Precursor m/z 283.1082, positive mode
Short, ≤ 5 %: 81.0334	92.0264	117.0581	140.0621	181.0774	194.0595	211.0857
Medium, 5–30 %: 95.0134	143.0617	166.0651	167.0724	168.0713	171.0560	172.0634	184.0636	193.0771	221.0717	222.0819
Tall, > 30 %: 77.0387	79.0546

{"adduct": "[M+H]+", "formula": "C16H14N2O3", "precursor_ion": "C16H15N2O3+", "fragments": "172.0634 C10H8N2O+, 79.0546 C6H7+, 77.0387 C6H5+", "groups": "methoxy; benzene ring; furan", "smiles": "COc1ccc(-c2noc(C3CC3c3ccco3)n2)cc1", "instrument": "Bruker timsTOF Pro 2", "collision_energy": "60 eV", "ccs": "163.1"}
